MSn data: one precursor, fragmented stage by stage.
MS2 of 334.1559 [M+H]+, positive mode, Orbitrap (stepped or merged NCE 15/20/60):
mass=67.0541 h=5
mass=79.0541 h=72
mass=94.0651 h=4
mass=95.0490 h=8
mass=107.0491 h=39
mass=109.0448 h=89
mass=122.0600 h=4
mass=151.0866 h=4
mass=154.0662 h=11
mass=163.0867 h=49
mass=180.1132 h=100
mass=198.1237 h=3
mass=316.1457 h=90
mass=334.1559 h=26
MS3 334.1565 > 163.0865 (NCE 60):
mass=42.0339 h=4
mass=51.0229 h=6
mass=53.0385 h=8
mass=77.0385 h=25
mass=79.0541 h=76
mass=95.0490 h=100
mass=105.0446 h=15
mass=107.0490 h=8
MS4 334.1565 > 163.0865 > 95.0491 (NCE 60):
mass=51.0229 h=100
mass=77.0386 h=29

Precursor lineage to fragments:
C17H21FN3O3+ -(C8H10FNO2)-> C9H11N2O+ -(C3H4N2)-> C6H7O+
{"formula": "C17H20FN3O3", "smiles": "Cc1noc(C2CC(O)C(CNC(=O)Cc3ccc(F)cc3)C2)n1"}
